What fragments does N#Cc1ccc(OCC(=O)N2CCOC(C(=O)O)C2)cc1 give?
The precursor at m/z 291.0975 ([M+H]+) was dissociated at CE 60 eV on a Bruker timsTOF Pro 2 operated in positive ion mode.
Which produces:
m/z=68.0500; rel_int=24; label=C4H6N+
m/z=70.0286; rel_int=38; label=C3H4NO+
m/z=75.0229; rel_int=165; label=C6H3+
m/z=76.0182; rel_int=45
m/z=77.0383; rel_int=127; label=C6H5+
m/z=86.0601; rel_int=218; label=C4H8NO+
m/z=98.0609; rel_int=32; label=C5H8NO+
m/z=102.0342; rel_int=999; label=C7H4N+
m/z=104.0499; rel_int=60; label=C7H6N+
m/z=130.0399; rel_int=118
Collision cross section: 170.6
